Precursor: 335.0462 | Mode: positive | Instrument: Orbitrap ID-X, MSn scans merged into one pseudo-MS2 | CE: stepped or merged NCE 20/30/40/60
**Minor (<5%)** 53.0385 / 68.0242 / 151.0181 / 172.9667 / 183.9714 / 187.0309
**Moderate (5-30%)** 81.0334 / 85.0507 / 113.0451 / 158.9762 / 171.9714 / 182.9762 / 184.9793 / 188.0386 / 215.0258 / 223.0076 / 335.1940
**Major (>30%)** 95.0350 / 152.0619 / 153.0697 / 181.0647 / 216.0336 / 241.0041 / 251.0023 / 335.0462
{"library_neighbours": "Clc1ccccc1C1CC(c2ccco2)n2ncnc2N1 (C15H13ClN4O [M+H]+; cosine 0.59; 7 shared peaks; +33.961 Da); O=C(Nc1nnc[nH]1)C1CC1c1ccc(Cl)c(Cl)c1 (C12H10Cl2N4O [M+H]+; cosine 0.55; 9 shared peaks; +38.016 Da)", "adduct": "[M+H]+", "formula": "C15H12Cl2N4O", "smiles": "Clc1ccc(C2CC(c3ccco3)n3ncnc3N2)cc1Cl", "name": "5-(3,4-dichlorophenyl)-7-(2-furyl)-4,5,6,7-tetrahydro[1,2,4]triazolo[1,5-a]pyrimidine"}
